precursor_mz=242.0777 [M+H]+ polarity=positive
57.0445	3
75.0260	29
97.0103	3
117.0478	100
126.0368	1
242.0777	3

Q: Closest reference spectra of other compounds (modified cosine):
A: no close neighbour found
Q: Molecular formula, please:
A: C10H15N3S2
Q: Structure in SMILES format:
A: CCSC1=NCN(Cc2cccs2)CN1
Q: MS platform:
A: Orbitrap ID-X
Q: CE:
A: NCE 20
